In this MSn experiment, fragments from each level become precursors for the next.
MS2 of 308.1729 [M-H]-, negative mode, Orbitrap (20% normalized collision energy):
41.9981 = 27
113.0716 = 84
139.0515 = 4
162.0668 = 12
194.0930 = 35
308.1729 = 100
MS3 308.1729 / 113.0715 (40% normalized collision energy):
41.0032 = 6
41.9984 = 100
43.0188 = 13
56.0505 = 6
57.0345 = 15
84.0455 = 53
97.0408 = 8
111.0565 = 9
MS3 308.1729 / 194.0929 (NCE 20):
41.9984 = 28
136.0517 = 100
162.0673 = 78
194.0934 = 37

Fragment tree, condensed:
C14H22N5O3-, minus C9H13N3O2 gives C5H9N2O-
C14H22N5O3-, minus C5H10N2O gives C9H12N3O2-
1. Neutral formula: C14H23N5O3
2. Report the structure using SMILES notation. COCCn1nc(C)c(NC(=O)N2CCNC(=O)C2C)c1C
3. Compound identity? N-[1-(2-methoxyethyl)-3,5-dimethyl-1H-pyrazol-4-yl]-2-methyl-3-oxopiperazine-1-carboxamide
